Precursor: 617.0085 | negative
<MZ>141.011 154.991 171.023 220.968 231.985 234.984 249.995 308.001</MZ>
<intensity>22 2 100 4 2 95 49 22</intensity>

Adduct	[2M-H]-
Formula	C10H12ClNO6S
Fragments	308.001 C10H11ClNO6S-, 249.995 C8H9ClNO4S-, 220.968 C7H6ClO4S-, 171.023 C8H8ClO2-, 141.011 C7H6ClO-
Groups	carboxylic acid; methoxy; sulfonamide; benzene ring; aryl chloride
Smiles	COc1cc(OC)c(S(=O)(=O)NCC(=O)O)cc1Cl
Name	2-(5-chloro-2,4-dimethoxybenzenesulfonamido)acetic acid
Instrument	Bruker timsTOF Pro 2
Collision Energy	60 eV
Ccs	217.5
